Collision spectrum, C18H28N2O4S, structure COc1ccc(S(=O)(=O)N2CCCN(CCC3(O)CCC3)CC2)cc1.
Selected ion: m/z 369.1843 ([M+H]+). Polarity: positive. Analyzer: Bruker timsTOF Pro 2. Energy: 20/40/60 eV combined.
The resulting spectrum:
dominant (> 30 %): [283.1117 [C13H19N2O3S+] 369.1858 [C18H29N2O4S+]]
intermediate (5–30 %): [107.0499 [C7H7O+] 111.0924 [C6H11N2+] 112.1002 [C6H12N2+] 171.0119 [C7H7O3S+] 240.0696 [C11H14NO3S+]]
minor (≤ 5 %): [77.0390 [C6H5+] 82.0657 [C5H8N+] 123.0448 228.0699 [C10H14NO3S+] 351.1742 [C18H27N2O3S+]]
